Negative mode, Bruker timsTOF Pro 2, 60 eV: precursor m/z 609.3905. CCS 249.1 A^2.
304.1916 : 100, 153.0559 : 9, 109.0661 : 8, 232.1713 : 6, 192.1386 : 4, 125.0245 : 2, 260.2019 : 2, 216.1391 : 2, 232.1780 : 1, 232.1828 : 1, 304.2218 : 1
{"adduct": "[2M-H]-", "formula": "C18H27NO3", "smiles": "C(=O)(O)CC1(CC(=O)N2CCCC3(CC=CCC3)C2)CCC1"}
